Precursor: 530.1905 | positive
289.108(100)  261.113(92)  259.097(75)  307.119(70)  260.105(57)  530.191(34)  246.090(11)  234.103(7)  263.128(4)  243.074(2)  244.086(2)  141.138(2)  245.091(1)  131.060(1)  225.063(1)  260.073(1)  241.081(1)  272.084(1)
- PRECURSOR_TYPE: [M+H]+
- Elemental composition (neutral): C28H22F3N7O
- Formula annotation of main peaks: 289.108 C17H13N4O+; 263.128 C16H15N4+; 261.113 C16H13N4+; 259.097 C16H11N4+
- In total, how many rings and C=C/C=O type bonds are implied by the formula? 20
- Top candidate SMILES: c1(C(F)(F)F)cc(NC(=O)c2ccc(C)c(Nc3nccc(-c4cccnc4)n3)c2)cc(-n2cnc(C)c2)c1
- Library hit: Nilotinib
- Instrument: Orbitrap ID-X
- Energy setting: NCE 20/45/60 merged
